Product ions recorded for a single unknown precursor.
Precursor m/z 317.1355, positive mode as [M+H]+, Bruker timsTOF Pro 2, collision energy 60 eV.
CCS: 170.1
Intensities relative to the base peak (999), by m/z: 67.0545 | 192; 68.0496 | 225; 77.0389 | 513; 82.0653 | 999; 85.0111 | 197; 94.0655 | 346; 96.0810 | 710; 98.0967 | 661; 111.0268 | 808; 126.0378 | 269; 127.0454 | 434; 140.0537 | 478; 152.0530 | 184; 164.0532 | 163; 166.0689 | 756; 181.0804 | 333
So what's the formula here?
C14H24N2O2S2
Q: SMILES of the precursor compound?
CCc1nc2c(s1)C(N(C)CCS(=O)(=O)CC)CCC2
Best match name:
N-[2-(ethanesulfonyl)ethyl]-2-ethyl-N-methyl-4,5,6,7-tetrahydro-1,3-benzothiazol-7-amine
